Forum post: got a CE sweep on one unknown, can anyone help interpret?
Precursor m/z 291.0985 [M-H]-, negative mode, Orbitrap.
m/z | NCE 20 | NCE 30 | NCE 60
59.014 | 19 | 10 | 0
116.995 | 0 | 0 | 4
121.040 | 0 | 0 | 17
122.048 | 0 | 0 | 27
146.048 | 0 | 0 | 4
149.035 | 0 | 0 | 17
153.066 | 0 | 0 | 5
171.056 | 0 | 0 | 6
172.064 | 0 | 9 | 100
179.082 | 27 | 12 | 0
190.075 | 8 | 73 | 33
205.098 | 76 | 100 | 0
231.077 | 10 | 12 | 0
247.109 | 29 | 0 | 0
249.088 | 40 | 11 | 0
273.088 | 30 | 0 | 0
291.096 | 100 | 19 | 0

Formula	C14H16N2O5
Smiles	COc1ccc(NC(C)=O)c(NC(=O)C2CC2C(=O)O)c1
